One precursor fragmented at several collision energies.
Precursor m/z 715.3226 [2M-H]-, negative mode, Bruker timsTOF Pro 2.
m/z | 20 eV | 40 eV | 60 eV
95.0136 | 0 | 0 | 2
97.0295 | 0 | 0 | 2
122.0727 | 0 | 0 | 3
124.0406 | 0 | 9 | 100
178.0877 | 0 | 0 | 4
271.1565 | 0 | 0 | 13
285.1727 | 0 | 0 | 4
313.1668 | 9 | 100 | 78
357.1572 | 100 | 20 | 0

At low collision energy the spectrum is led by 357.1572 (C18H21N4O4-); at high energy, 124.0406 (C6H6NO2-) takes over.
FORMULA: C18H22N4O4
SMILES: C1CC(N(C)C(=O)c2ccc(C(=O)O)o2)CCN1c1cc(C)nc(C)n1
